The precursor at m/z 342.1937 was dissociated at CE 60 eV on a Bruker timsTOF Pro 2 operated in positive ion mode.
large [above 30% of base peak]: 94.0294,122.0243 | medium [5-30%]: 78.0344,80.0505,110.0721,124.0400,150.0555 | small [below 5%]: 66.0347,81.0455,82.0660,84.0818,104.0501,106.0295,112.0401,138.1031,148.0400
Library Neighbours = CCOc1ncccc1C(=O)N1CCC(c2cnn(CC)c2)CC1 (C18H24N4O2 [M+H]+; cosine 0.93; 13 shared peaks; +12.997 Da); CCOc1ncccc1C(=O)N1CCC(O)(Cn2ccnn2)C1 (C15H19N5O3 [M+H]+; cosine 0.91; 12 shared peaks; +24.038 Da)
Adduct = [M+H]+
Formula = C18H23N5O2
Fragments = 150.0555 C8H8NO2+; 124.0400 C6H6NO2+; 122.0243 C6H4NO2+; 110.0721 C5H8N3+; 94.0294 C5H4NO+
Smiles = CCOc1ncccc1C(=O)N1CCC(N(C)c2cccnn2)CC1
